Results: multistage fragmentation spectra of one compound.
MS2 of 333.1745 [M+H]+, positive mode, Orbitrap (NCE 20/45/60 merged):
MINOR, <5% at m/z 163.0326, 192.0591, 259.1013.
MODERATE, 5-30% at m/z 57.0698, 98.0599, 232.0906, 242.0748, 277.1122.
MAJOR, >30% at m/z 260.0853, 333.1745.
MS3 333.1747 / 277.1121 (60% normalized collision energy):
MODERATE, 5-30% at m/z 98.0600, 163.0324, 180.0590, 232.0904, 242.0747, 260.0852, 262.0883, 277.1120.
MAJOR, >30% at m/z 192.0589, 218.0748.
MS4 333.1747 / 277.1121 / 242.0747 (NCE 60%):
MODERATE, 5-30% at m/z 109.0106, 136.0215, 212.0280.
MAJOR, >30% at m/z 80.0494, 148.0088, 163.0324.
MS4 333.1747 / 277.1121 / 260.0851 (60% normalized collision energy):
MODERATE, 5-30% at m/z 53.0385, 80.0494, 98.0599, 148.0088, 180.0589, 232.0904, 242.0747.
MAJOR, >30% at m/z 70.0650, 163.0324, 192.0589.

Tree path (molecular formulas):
C17H25N4OS+, minus C4H8 gives C13H17N4OS+, minus H5NO gives C13H12N3S+
C17H25N4OS+, minus C4H8 gives C13H17N4OS+, minus H3N gives C13H14N3OS+
Q: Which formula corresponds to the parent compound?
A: C17H24N4OS
Q: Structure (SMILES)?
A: CCc1cc2c(N3CCC(C(=O)NC(C)(C)C)C3)ncnc2s1
